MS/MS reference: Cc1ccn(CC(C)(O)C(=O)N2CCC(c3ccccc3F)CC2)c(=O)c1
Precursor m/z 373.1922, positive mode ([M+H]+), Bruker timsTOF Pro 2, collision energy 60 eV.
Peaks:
110.060|100% C6H8NO+; 166.086|75% C9H12NO2+; 92.050|11% C6H6N+; 123.068|11% C7H9NO+; 124.076|8% C7H10NO+; 94.065|5% C6H8N+; 148.076|3% C9H10NO+; 95.074|3% C6H9N+
Ion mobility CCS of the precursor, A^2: 188.1
